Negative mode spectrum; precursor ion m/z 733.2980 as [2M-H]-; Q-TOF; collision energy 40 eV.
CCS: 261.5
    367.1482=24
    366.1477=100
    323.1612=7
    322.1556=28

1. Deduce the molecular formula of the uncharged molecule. C20H21N3O4
2. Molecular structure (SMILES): Cc1ncc(C(=O)O)cc1C(=O)NCc1ccc(CN2CCCC2=O)cc1
